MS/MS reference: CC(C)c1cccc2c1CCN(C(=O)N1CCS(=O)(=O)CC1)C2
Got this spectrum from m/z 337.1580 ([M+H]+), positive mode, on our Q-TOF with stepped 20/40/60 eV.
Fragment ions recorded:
STRONG (over 30%)	202.1233 [C13H16NO+],159.1178 [C12H15+],160.1144
MEDIUM (5 to 30%)	131.0865 [C10H11+],144.0941 [C11H12+],129.0705 [C10H9+],105.0707 [C8H9+],117.0705 [C9H9+],337.1588 [C17H25N2O3S+],119.0862 [C9H11+],91.0547 [C7H7+],115.0548 [C9H7+],157.1015 [C12H13+]
WEAK (up to 5%)	162.0224 [C5H8NO3S+],142.0787 [C11H10+],116.0634 [C9H8+],143.0856 [C11H11+],70.0294 [C3H4NO+],128.0626 [C10H8+]
Collision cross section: 180.7
